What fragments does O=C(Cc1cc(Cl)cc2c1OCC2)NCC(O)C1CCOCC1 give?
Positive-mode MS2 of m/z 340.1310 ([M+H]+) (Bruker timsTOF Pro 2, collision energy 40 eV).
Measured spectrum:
77.0391, 3 | 79.0548, 2 | 81.0705, 3 | 82.0658, 5 | 91.0544, 4 | 110.0965, 6 | 111.0810, 2 | 128.1076, 24 | 129.0912, 2 | 139.0313, 13 | 160.0766, 3 | 167.0262, 100 | 196.0526, 6
Collision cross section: 181.9
